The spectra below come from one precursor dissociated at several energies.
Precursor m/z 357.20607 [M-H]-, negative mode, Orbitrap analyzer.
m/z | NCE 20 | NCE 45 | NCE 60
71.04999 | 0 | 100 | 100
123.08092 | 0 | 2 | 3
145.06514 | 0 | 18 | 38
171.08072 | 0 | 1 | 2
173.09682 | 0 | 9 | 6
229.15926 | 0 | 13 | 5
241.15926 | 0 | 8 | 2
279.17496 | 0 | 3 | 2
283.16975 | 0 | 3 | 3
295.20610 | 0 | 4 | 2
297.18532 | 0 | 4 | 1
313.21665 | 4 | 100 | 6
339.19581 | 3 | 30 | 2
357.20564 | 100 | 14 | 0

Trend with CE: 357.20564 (C22H29O4-) dominant early, 71.04999 (C4H7O-) dominant late.
Question: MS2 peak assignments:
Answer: 339.19581 C22H27O3-, 313.21665 C21H29O2-, 229.15926 C16H21O-, 145.06514 C10H9O-, 71.04999 C4H7O-
Question: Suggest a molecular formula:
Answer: C22H30O4
Question: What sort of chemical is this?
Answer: Androstane steroids
Question: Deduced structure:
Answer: CC12CCC(=O)C=C1C=CC1C2CCC2(C)C1CCC2(O)CCC(=O)O
Question: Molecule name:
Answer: Canrenoic acid
